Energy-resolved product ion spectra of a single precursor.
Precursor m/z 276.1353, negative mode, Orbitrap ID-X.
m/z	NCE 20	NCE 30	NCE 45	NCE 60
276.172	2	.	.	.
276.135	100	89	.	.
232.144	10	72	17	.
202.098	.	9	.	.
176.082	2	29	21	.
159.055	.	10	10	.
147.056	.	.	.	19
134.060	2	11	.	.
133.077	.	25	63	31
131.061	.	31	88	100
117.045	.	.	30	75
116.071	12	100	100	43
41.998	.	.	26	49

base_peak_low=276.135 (C14H18N3O3-); base_peak_high=131.061 (C8H7N2-)
ADDUCT: [M-H]-
FRAGMENTS: 232.144 C13H18N3O-, 176.082 C9H10N3O-, 159.055 C9H7N2O-, 147.056 C8H7N2O-, 134.060 C8H8NO-, 133.077 C8H9N2-, 131.061 C8H7N2-, 117.045 C7H5N2-
FORMULA: C14H19N3O3
SMILES: O=C(O)CCCCNC(=O)C1CCc2ncncc2C1
